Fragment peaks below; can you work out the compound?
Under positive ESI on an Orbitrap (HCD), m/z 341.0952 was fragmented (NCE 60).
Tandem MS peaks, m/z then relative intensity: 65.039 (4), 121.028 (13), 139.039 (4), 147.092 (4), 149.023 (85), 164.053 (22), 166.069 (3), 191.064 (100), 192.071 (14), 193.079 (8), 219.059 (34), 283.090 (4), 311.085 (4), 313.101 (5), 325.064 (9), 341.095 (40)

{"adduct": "[M+H]+", "formula": "C18H16N2O3S", "smiles": "Cc1nc2sc(C(=O)c3ccc4c(c3)OCO4)c(N)c2c(C)c1C", "name": "(3-amino-4,5,6-trimethylthieno[2,3-b]pyridin-2-yl)(1,3-benzodioxol-5-yl)methanone"}
